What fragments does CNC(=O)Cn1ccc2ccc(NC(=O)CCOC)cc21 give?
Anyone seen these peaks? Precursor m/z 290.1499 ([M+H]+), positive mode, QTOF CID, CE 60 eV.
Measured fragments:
[117.058, 18%](C8H7N+)  [118.066, 23%](C8H8N+)  [128.050, 58%](C9H6N+)  [130.065, 13%](C9H8N+)  [131.062, 21%](C8H7N2+)  [144.069, 22%](C9H8N2+)  [145.077, 100%](C9H9N2+)  [157.077, 12%](C10H9N2+)
